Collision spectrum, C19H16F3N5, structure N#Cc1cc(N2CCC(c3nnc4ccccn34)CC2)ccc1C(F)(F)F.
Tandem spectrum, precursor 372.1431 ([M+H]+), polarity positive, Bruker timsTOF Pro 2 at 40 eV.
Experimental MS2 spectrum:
93.045 26
174.103 7 C10H12N3+
179.042 9 C9H5F2N2+
186.103 5 C11H12N3+
193.076 6
197.033 10 C9H4F3N2+
199.048 5 C9H6F3N2+
211.065 5
213.083 14 C13H10FN2+
225.064 19 C11H8F3N2+
231.073 7 C13H9F2N2+
233.089 100 C13H11F2N2+
251.079 62 C13H10F3N2+
253.094 6 C13H12F3N2+
278.090 21
372.144 76 C19H17F3N5+
